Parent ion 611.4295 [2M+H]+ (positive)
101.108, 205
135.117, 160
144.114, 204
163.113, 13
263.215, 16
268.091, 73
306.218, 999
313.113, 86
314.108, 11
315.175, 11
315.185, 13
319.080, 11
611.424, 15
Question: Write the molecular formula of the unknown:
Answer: C17H27N3O2
Question: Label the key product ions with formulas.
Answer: 306.218 C17H28N3O2+; 144.114 C6H14N3O+; 135.117 C10H15+; 101.108 C5H13N2+
Question: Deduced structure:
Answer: NC(=O)N1CCCN(C(=O)C2C3CC4CC(C3)CC2C4)CC1
Question: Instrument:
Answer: Bruker timsTOF Pro 2
Question: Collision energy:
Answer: stepped 20/40/60 eV
Question: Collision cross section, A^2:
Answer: 242.3
